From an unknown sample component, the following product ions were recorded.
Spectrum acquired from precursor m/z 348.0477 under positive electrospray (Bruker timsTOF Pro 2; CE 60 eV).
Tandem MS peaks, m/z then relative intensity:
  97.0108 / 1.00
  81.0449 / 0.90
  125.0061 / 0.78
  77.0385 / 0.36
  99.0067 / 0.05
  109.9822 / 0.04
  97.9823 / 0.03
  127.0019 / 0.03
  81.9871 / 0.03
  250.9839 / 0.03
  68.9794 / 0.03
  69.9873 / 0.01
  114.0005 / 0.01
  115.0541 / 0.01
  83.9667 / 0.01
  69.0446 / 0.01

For [M+H]+ the neutral molecule weighs 348.0477 - 1.0073 = 347.0404.
Q: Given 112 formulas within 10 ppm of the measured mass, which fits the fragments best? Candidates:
C13H7F2N7OS +1.0 ppm, 100%
C9H10ClF4N5O3 -1.2 ppm, 100%
C9H12F3N3O6S +1.5 ppm, 100%
C15H13N3O3S2 +1.7 ppm, 100%
Parsimony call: C15H13N3O3S2 (+1.7 ppm, RDBE 11) beats C13H7F2N7OS, which covers the fragments equally but needs more heteroatom kinds.
MS2 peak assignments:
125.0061 C6H5OS+, loss of C9H9N3O2S
97.0108 C5H5S+, loss of C10H9N3O3S
81.9871 C4H2S+, loss of C11H12N3O3S
81.0449 C4H5N2+, loss of C11H9NO3S2
77.0385 C6H5+, loss of C9H9N3O3S2; phenyl
Parts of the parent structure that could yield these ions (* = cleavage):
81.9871 *c1ccc(*)s1
81.0449 *Cc1ncc[nH]1
77.0385 *c1ccccc1
Record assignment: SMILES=O=C(NCc1ncc[nH]1)c1ccc(S(=O)(=O)c2ccccc2)s1; formula=C15H13N3O3S2
